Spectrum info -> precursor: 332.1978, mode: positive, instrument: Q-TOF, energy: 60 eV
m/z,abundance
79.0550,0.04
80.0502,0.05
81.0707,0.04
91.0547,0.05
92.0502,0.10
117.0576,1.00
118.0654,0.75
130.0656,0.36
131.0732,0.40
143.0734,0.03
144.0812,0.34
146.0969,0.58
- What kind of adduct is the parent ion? [M+H]+
- Computed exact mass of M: 331.1896
- What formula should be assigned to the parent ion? C18H26N3O3+
- Which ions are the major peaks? 146.0969 C10H12N+, 131.0732 C9H9N+, 130.0656 C9H8N+, 118.0654 C8H8N+, 117.0576 C8H7N+
- Which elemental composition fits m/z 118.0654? C8H8N+
- Loss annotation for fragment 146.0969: C8H14N2O3
- Molecular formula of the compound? C18H25N3O3
- How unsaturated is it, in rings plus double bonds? 8
- Enter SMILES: c1ccnc(C(NC(=O)NC2CCC(C(=O)O)CC2)C2CCC2)c1
